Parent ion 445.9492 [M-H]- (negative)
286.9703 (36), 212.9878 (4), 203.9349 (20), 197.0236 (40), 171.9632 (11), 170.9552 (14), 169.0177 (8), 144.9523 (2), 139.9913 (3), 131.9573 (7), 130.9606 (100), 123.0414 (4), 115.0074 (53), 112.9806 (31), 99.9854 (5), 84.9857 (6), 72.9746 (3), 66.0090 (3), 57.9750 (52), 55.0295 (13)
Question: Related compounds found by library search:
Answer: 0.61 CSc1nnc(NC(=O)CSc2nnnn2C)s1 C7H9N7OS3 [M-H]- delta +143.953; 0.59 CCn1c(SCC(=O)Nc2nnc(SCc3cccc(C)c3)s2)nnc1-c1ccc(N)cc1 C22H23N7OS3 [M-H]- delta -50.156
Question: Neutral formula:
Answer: C13H11Cl2N7OS3
Question: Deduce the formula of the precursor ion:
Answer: C13H10Cl2N7OS3-
Question: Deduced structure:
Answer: Cn1nnnc1SCC(=O)Nc1nnc(SCc2ccc(Cl)c(Cl)c2)s1
Question: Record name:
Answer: N-{5-[(3,4-dichlorobenzyl)sulfanyl]-1,3,4-thiadiazol-2-yl}-2-[(1-methyl-1H-tetrazol-5-yl)sulfanyl]acetamide
Question: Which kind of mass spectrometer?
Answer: Orbitrap ID-X
Question: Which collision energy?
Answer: NCE 30
